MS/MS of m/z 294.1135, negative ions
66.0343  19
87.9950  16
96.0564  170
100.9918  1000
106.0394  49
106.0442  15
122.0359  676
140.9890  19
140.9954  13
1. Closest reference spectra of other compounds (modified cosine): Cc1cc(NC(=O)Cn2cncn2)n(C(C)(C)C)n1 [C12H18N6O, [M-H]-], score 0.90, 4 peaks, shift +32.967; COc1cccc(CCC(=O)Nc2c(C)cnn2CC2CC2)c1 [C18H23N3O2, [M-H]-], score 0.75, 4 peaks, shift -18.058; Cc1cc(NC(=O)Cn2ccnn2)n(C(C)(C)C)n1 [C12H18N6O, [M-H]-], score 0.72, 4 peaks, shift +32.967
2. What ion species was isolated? [M-H]-
3. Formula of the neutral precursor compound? C13H18ClN5O
4. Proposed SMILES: Cc1cc(NC(=O)Cn2cc(Cl)cn2)n(C(C)(C)C)n1
5. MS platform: Bruker timsTOF Pro 2
6. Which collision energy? 60 eV
7. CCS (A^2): 172.9
